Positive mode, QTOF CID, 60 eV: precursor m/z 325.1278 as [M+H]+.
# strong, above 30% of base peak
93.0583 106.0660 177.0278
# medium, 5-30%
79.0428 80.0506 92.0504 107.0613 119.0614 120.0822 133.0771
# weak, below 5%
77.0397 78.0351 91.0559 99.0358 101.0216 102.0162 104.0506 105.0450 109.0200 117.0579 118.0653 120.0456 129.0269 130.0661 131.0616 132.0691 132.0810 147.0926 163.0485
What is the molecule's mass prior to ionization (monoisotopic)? 324.1198. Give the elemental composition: C15H15F3N4O. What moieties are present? amide; pyridine; pyrazole; trifluoromethyl. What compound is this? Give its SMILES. C(c1ccncc1)N(C(=O)c1cc(C(F)(F)F)n(C)n1)C1CC1. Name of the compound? N-cyclopropyl-1-methyl-N-[(pyridin-4-yl)methyl]-5-(trifluoromethyl)-1H-pyrazole-3-carboxamide.
